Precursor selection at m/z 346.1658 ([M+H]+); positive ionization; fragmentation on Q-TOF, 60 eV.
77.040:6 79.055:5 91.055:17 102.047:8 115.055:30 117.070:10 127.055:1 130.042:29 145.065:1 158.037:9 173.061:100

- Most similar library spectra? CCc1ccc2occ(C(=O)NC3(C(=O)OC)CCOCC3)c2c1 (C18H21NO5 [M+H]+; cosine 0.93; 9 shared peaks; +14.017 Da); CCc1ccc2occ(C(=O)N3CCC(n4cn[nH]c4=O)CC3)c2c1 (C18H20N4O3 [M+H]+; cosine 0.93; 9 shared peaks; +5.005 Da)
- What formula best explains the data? C19H23NO5
- Interpreted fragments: 173.061 C11H9O2+, 130.042 C9H6O+, 117.070 C9H9+, 115.055 C9H7+, 91.055 C7H7+
- Which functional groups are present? ester; amide; alcohol; methoxy; benzene ring; furan
- Which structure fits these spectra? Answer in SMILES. c1cc2occ(C(=O)NCC3CC(C(=O)OC)CC3O)c2cc1CC
